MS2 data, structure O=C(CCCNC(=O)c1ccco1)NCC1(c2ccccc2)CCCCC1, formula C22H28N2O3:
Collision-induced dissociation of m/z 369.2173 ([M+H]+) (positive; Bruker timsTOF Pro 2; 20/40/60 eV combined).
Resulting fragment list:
86.060(153) [C4H8NO+] 91.054(305) [C7H7+] 95.013(1000) [C5H3O2+] 95.085(26) [C7H11+] 105.070(47) [C8H9+]
112.040(23) [C5H6NO2+] 173.133(51) [C13H17+] 179.082(49) [C9H11N2O2+] 180.066(299) [C9H10NO3+] 190.160(97) [C13H20N+]
257.202(23) [C17H25N2+] 258.186(92) [C17H24NO+] 369.218(592) [C22H29N2O3+]
Collision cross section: 194.1
